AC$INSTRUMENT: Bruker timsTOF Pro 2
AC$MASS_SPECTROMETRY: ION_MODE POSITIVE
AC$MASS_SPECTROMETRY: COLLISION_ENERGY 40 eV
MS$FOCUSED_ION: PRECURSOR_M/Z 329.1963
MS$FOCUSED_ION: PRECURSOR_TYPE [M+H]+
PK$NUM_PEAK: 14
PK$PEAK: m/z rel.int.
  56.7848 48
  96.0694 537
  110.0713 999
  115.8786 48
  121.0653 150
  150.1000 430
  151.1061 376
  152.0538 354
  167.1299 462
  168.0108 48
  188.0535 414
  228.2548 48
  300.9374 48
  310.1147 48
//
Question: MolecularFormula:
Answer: C18H24N4O2
Question: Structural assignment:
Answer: c1cc(OC)ccc1CCC(=O)N1CCN(c2cnn(C)c2)CC1
